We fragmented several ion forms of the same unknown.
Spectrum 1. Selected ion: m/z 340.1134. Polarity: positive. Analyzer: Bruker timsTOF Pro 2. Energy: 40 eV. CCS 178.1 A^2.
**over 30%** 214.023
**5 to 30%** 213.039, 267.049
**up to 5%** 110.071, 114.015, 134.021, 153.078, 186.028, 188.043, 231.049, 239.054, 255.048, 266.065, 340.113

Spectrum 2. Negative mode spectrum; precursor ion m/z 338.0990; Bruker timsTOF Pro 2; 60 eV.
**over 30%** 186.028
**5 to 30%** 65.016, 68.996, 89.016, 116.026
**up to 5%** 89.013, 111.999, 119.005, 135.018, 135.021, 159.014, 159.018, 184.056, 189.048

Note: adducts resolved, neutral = 339.1061 from 340.1134 as [M+H]+, 339.1063 from 338.0990 as [M-H]-.
{"formula": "C13H12F3N7O", "fragments": "from the [M+H]+ precursor, 214.023 C8H3F3N3O+; 213.039 C8H4F3N4+", "smiles": "N(Cc1cnnn1CC)C(=O)c1cc2nccc(C(F)(F)F)n2n1"}
